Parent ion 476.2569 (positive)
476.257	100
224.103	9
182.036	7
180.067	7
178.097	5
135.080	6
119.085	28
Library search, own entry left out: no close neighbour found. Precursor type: [M+H]+. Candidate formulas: C26H30FN7O (+0.1 ppm), C28H34ClN5 (-1.4 ppm), C17H37Cl2F2N9 (-4.4 ppm); 70 CHNOPSFCl formulas within 5 ppm. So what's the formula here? C26H30FN7O. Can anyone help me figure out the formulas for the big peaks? 119.085 C9H11+. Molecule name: ALK2-IN-4. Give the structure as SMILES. COc1cc2c(-c3cnn4cc(N5CCC(N6CCN(C)CC6)CC5)cnc34)ccnc2cc1F. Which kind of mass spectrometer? Orbitrap ID-X. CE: 20% (normalized).
